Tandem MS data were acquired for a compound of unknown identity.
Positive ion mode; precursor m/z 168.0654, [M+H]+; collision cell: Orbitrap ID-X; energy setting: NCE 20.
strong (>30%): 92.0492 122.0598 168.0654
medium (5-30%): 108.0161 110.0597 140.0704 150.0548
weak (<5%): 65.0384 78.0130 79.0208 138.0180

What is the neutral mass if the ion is [M+H]+? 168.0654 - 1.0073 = 167.0581 Da.
Tolerance 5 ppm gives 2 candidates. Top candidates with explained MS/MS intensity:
C6H11F2NS +0.6 ppm, 2%
C8H9NO3 -0.7 ppm, 94%
Anyone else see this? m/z 122.0598 fits C7H8NO+ from C8H9NO3 but nothing from C6H11F2NS.
The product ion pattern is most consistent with C8H9NO3 (mass error -0.7 ppm, RDBE 5).
The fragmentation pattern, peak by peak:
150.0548 C8H8NO2+, loss of water (H2O)
140.0704 C7H10NO2+, loss of carbon monoxide (CO)
122.0598 C7H8NO+, loss of formic acid (or H2O + CO) (CH2O2)
110.0597 C6H8NO+, loss of C2H2O2
92.0492 C6H6N+, loss of C2H4O3
The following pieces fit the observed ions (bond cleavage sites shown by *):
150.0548 *C(=O)c1ncc(C)cc1OC
122.0598 *c1ncc(C)cc1OC
92.0492 *c1cc(C)cnc1*
ID: OC(=O)c1ncc(C)cc1OC  FORMULA: C8H9NO3
